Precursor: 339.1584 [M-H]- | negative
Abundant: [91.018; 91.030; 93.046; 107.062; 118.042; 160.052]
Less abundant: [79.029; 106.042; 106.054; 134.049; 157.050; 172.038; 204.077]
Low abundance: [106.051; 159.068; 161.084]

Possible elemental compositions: C15H29ClO6 (+1.2 ppm), C17H20N6O2 (+2.7 ppm), C12H26FN4O4P (-5.6 ppm), C16H24N2O6 (+6.6 ppm), C19H29ClOS (+8.6 ppm); 49 CHNOPSFCl formulas within 10 ppm
Assigned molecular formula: C17H20N6O2
Structure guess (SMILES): CC1Cc2c(C(=O)N(C)Cc3nnc4ccccn34)n[nH]c2C(C)O1
Instrument: Bruker timsTOF Pro 2
Which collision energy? 60 eV
Collision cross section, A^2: 183.6
